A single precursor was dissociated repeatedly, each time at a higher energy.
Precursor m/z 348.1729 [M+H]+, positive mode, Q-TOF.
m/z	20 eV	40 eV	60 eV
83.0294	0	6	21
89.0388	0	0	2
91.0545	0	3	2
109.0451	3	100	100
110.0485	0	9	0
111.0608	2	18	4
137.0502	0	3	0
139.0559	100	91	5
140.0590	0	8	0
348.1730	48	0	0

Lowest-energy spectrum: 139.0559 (C8H8FO+) on top. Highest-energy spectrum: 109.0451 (C7H6F+) on top.
Q: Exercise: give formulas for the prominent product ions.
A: 139.0559 C8H8FO+, 111.0608 C7H8F+, 109.0451 C7H6F+, 83.0294 C5H4F+
Q: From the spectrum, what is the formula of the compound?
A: C18H22FN3O3
Q: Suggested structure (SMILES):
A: COc1ccc(F)cc1CN1CCN(C(=O)c2c(C)noc2C)CC1
